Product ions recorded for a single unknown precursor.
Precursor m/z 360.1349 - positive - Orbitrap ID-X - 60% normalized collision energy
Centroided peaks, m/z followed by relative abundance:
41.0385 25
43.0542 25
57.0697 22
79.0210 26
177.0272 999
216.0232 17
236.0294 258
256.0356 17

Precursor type [M+H]+; M(neutral) = 360.1349 - 1.0073 = 359.1276 Da.
42 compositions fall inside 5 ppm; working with C16H20F3N3OS (-0.8 ppm; RDBE 7).
Explained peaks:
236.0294 C10H7FN3OS+, loss of C6H14F2
177.0272 C6H4F3N2O+, loss of C10H17NS
Each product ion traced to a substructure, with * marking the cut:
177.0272 *C(=O)c1cn(C)nc1C(F)(F)F
Q: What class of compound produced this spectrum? Azoles / Pyrazoles
Our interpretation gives Penthiopyrad (C16H20F3N3OS): CC(C)CC(C)c1sccc1NC(=O)c1cn(C)nc1C(F)(F)F
